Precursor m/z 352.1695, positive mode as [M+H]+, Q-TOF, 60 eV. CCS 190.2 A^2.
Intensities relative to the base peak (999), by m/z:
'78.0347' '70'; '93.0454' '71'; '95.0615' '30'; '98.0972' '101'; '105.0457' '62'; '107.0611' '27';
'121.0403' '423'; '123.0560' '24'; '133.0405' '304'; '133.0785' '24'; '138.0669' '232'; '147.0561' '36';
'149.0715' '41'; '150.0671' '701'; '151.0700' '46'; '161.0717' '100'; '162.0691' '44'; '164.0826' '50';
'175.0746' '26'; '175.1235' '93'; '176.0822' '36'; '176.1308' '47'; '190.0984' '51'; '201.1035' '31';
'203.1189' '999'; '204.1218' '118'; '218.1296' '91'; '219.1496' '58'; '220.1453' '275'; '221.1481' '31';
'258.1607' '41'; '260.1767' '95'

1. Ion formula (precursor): C17H26N3O3S+
2. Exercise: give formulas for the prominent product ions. 260.1767 C15H22N3O+, 220.1453 C12H18N3O+, 203.1189 C12H15N2O+, 161.0717 C9H9N2O+, 150.0671 C7H8N3O+, 133.0405 C7H5N2O+, 121.0403 C6H5N2O+, 98.0972 C6H12N+
3. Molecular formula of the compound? C17H25N3O3S
4. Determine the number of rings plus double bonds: 7
5. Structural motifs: amide, aniline nitrogen, pyridine
6. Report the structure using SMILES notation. CC1(NC(=O)c2ccc(N3CCCCCC3)nc2)CCS(=O)(=O)C1
7. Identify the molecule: 6-(azepan-1-yl)-N-(3-methyl-1,1-dioxo-1lambda6-thiolan-3-yl)pyridine-3-carboxamide
